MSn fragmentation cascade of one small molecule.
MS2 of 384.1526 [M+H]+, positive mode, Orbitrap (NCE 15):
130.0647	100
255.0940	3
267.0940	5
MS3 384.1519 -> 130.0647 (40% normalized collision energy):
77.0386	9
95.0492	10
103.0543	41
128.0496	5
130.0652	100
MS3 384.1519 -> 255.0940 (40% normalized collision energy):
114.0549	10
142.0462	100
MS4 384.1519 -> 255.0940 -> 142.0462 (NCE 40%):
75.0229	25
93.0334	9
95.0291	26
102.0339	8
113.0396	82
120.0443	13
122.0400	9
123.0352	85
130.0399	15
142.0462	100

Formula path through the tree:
C21H20F2N3O2+ -(C12H12F2N2O2)-> C9H8N+
C21H20F2N3O2+ -(C9H7N)-> C12H13F2N2O2+ -(C5H7NO2)-> C7H6F2N+
Formula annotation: C21H19F2N3O2. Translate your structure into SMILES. CN(Cc1cc2ccccc2[nH]1)C(=O)C1CC(=O)N(c2c(F)cccc2F)C1.
